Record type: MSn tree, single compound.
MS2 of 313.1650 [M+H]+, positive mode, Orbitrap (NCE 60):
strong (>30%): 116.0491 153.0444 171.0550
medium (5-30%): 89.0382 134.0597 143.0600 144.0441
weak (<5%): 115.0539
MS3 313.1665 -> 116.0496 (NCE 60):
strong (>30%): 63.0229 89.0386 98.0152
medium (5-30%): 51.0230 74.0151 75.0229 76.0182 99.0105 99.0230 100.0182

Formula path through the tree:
C17H21N4O2+ -(C9H15N3O2)-> C8H6N+
1. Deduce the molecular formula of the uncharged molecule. C17H20N4O2
2. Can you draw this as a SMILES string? CC(=O)N1CCC(NC(=O)c2ccccc2-c2cn[nH]c2)CC1
